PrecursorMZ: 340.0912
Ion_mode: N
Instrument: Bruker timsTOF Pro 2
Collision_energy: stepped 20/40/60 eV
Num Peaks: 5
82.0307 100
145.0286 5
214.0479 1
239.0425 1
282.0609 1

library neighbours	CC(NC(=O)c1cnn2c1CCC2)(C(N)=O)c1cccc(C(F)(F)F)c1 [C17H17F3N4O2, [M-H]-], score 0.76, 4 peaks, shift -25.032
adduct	[M-H]-
formula	C15H14F3N3O3
smiles	c1c(C(=O)NC(C)(C(N)=O)c2cccc(C(F)(F)F)c2)noc1C
